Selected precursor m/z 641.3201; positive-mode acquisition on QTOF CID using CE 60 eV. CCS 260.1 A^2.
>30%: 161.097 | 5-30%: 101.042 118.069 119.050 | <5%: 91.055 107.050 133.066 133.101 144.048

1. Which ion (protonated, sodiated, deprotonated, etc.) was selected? [2M+H]+
2. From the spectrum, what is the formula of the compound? C17H24N2O2S
3. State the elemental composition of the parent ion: C34H49N4O4S2+
4. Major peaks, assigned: 161.097 C11H13O+; 119.050 C8H7O+; 118.069 C5H12NS+
5. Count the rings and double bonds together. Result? 7
6. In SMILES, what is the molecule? CC1(C)CC(NC(=O)NC2CCSCC2)c2ccccc2O1
